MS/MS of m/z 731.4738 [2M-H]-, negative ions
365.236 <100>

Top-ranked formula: C22H30N4O. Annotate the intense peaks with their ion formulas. 365.236 C22H29N4O-. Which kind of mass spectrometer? Bruker timsTOF Pro 2. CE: stepped 20/40/60 eV.
